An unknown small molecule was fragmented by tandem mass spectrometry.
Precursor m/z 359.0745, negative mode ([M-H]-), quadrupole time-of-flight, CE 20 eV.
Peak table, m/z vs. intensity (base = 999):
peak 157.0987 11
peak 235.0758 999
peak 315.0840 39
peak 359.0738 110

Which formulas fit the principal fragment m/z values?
315.0840 C13H19N2O3S2-; 235.0758 C8H15N2O4S-
What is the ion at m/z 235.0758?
C8H15N2O4S-
Neutral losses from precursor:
CO2 (carbon dioxide) to 315.0840
Candidate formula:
C14H20N2O5S2
RDBE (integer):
6
Present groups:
carboxylic acid, amide, sulfonamide, piperidine, thiophene
Candidate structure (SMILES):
CS(=O)(=O)N1CCC(N(CC(=O)O)C(=O)Cc2cccs2)CC1
